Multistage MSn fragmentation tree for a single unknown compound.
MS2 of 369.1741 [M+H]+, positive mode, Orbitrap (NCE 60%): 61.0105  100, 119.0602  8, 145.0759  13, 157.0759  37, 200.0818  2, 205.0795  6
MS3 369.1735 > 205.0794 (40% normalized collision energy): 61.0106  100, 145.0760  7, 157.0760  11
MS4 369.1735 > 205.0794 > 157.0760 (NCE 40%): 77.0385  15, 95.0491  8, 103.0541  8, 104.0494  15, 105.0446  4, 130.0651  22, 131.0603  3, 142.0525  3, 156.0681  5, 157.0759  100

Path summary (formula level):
C20H25N4OS+ -(C9H12N2O)-> C11H13N2S+ -(CH4S)-> C10H9N2+
1. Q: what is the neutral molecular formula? C20H24N4OS
2. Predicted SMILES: CSCCC(NC(=O)NCCc1ccccc1)c1nc2ccccc2[nH]1
